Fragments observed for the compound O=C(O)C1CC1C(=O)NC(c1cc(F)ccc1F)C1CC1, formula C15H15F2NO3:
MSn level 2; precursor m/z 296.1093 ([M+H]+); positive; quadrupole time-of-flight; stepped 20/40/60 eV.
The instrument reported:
* 113.0240 7 <C5H5O3+>
* 124.0395 9 <C6H6NO2+>
* 127.0359 100 <C7H5F2+>
* 147.0603 6 <C10H8F+>
* 152.0437 7 <C9H6F2+>
* 167.0673 76 <C10H9F2+>
* 184.0940 10 <C10H12F2N+>
* 278.0996 7 <C15H14F2NO2+>
